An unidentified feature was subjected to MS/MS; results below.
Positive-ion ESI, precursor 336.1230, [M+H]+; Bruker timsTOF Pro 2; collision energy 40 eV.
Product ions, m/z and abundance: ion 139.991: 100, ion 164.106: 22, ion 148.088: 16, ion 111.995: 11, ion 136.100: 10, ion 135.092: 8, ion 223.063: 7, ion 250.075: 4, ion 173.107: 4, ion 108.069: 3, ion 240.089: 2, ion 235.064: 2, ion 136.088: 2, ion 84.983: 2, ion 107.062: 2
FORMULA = C15H18ClN5O2
SMILES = c1nccc(C(=O)N2CCCCC2c2nc(COC)n[nH]2)c1Cl
